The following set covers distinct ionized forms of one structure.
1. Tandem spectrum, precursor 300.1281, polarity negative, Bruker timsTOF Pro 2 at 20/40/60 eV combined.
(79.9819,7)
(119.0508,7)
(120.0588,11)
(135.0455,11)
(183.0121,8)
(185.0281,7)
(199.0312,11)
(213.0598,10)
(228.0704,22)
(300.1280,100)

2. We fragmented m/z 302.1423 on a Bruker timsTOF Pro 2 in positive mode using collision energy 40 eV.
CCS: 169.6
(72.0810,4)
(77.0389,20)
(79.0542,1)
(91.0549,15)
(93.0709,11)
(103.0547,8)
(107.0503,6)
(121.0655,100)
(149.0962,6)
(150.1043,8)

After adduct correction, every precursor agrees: 301.1354 from 300.1281 as [M-H]-; 301.1350 from 302.1423 as [M+H]+.
- Chemical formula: C14H23NO4S
- Interpreted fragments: from the [M+H]+ precursor, 121.0655 C8H9O+; 103.0547 C8H7+; 93.0709 C7H9+; 91.0549 C7H7+; 77.0389 C6H5+
- Connectivity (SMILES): O=S(=O)(NC(CC)CO)c1cc(OCC)c(C)cc1C
